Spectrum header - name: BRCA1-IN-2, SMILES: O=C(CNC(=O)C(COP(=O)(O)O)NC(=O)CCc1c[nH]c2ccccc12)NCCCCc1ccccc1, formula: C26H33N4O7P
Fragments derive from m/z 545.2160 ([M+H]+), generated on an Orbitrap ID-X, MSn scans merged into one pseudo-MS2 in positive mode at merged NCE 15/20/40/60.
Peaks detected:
mz 56.0495 | y 3 | annotation C3H6N+ / mz 65.0386 | y 5 / mz 71.0603 | y 7 | annotation C3H7N2+ / mz 77.0385 | y 4 | annotation C6H5+ / mz 84.0443 | y 12 | annotation C4H6NO+ / mz 91.0542 | y 18 | annotation C7H7+ / mz 95.0491 | y 4 | annotation C6H7O+ / mz 103.0542 | y 3 | annotation C8H7+ / mz 113.0708 | y 4 | annotation C5H9N2O+ / mz 130.0651 | y 100 | annotation C9H8N+ / mz 133.1012 | y 8 | annotation C10H13+ / mz 139.0502 | y 7 | annotation C6H7N2O2+ / mz 141.0659 | y 32 | annotation C6H9N2O2+ / mz 150.1277 | y 25 | annotation C10H16N+ / mz 162.1277 | y 2 | annotation C11H16N+ / mz 169.0609 | y 15 / mz 207.1493 | y 9 | annotation C12H19N2O+ / mz 298.1187 | y 2 | annotation C16H16N3O3+ / mz 318.1815 | y 13 | annotation C17H24N3O3+ / mz 447.2397 | y 12 | annotation C26H31N4O3+
